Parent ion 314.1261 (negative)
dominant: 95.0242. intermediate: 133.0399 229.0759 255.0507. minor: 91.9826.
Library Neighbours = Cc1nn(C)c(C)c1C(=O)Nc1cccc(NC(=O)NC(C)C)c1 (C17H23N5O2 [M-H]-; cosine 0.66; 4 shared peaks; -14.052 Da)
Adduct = [M-H]-
Formula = C15H17N5O3
Fragments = 255.0507 C12H7N4O3-; 133.0399 C7H5N2O-; 95.0242 C4H3N2O-
Rdbe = 10
Groups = amide; urea; benzene ring
Smiles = CC(C)NC(=O)Nc1cccc(NC(=O)c2ccc(=O)[nH]n2)c1
Instrument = Bruker timsTOF Pro 2
Collision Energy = 40 eV
Ccs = 182.3
